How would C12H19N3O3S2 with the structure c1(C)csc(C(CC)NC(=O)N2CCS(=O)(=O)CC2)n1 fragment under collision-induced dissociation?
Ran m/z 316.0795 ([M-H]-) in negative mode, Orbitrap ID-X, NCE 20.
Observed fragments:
63.9620 95 O2S-
64.9698 23 HO2S-
134.0275 999 C4H8NO2S-
181.0434 47 C8H9N2OS-
198.0700 66 C8H12N3OS-
224.0857 48 C10H14N3OS-
316.0790 35 C12H18N3O3S2-
